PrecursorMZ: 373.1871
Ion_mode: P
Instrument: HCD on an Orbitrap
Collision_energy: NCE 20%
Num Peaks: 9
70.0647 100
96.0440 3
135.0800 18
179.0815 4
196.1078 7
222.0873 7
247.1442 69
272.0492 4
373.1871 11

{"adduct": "[M+H]+", "formula": "C19H24N4O4", "precursor_ion": "C19H25N4O4+", "fragments": "247.1442 C14H19N2O2+; 222.0873 C10H12N3O3+; 196.1078 C9H14N3O2+; 179.0815 C9H11N2O2+; 135.0800 C9H11O+; 96.0440 C5H6NO+; 70.0647 C4H8N+", "smiles": "COc1ccc(CCNC(=O)N2CCC(Oc3nccnc3OC)C2)cc1"}
